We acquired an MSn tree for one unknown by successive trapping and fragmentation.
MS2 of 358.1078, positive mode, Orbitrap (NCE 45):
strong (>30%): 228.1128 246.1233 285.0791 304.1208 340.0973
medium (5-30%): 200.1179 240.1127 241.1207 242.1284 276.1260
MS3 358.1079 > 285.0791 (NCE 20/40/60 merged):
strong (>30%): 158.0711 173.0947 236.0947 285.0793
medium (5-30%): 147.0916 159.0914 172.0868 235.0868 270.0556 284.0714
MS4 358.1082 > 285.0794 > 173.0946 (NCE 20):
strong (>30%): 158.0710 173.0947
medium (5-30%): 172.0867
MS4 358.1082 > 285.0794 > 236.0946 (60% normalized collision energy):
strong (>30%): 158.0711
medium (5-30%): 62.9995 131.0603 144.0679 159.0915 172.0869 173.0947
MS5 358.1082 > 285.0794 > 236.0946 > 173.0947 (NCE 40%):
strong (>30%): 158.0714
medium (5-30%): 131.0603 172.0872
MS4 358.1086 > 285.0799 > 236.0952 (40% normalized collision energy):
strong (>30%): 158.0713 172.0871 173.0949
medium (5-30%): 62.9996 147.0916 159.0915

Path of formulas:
C16H22Cl2N3O2+ -(ClH8NO)-> C16H14ClN2O+
ADDUCT	[M+H]+
FORMULA	C16H21Cl2N3O2
SMILES	Cn1c(CCCC(=O)O)nc2cc(N(CCCl)CCCl)ccc21
NAME	Bendamustine
